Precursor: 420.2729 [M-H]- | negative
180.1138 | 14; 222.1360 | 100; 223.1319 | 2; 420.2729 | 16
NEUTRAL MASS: 421.2801
FORMULA: C20H35N7O3
SMILES: CC1CN(CCCNC(=O)N2CCC(N(C)Cc3cc(=O)[nH]c(N)n3)C2)CC(C)O1
INSTRUMENT: Bruker timsTOF Pro 2
COLLISION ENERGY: stepped 20/40/60 eV
CCS: 202.3
